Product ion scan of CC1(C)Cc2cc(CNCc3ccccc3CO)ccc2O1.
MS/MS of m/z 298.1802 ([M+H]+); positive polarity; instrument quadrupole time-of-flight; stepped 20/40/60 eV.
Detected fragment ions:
161.097; 1000 [C11H13O+]
91.055; 192 [C7H7+]
119.049; 158 [C8H7O+]
143.086; 36 [C11H11+]
133.065; 30 [C9H9O+]
105.070; 28 [C8H9+]
128.062; 23 [C10H8+]
Ion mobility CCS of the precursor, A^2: 178.9
